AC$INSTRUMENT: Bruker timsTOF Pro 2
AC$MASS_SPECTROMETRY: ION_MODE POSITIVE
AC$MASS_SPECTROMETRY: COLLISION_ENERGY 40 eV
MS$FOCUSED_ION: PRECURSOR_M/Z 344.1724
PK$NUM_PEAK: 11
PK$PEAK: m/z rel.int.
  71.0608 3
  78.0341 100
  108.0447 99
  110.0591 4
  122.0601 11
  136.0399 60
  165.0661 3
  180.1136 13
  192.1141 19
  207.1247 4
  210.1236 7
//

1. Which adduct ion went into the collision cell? [M+H]+
2. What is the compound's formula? C17H21N5O3
3. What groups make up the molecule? amide; phenol; methoxy; aniline nitrogen; pyridine; pyrrolidine; pyrimidine
4. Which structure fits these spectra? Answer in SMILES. COc1cccnc1C(=O)N1CCC(c2cc(O)nc(N(C)C)n2)C1
